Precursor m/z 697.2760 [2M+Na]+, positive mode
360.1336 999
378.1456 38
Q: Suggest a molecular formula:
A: C19H19N3O3
Q: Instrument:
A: Bruker timsTOF Pro 2
Q: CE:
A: stepped 20/40 eV
Q: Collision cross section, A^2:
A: 248.4
